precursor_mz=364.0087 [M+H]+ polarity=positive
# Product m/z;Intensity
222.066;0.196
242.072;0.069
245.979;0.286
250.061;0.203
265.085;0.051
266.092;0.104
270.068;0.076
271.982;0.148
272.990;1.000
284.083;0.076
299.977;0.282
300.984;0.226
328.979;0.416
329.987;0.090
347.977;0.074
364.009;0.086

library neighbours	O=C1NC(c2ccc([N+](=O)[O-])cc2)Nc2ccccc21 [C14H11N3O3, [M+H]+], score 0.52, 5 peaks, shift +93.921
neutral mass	363.0019
formula	C15H11BrFN3O2
precursor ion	C15H12BrFN3O2+
fragments	329.987 C14H9BrN3O2+, 328.979 C14H8BrN3O2+, 299.977 C13H7BrN3O+, 266.092 C15H12N3O2+, 250.061 C14H8N3O2+
smiles	COc1cc2c(Nc3ccc(Br)cc3F)ncnc2cc1O
instrument	Orbitrap ID-X
collision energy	NCE 60%
